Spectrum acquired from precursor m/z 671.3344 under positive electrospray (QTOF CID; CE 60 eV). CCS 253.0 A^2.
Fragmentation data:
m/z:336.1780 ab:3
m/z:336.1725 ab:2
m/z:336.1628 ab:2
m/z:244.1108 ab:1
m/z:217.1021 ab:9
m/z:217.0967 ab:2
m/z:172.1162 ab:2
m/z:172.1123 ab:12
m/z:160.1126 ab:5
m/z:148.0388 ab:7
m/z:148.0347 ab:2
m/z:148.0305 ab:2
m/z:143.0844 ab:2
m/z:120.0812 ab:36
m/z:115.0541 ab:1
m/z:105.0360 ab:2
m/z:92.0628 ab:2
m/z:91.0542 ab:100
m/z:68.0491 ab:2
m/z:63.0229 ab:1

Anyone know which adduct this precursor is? [2M+H]+. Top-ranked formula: C20H21N3O2. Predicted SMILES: NC(=O)c1ccc(C(=O)N2CC3(CCN3Cc3ccccc3)C2)cc1.
